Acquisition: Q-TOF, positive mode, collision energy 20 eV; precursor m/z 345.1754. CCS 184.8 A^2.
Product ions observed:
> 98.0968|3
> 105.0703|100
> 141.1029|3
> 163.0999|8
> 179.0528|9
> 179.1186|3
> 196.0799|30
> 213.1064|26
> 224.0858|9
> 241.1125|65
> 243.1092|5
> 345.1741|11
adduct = [M+H]+
formula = C18H24N4OS
fragments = 241.1125 C10H17N4OS+; 224.0858 C10H14N3OS+; 141.1029 C7H13N2O+; 105.0703 C8H9+; 98.0968 C6H12N+
smiles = Cc1nnsc1C(=O)NCC1(NC(C)c2ccccc2)CCCC1
name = 4-methyl-N-({1-[(1-phenylethyl)amino]cyclopentyl}methyl)-1,2,3-thiadiazole-5-carboxamide
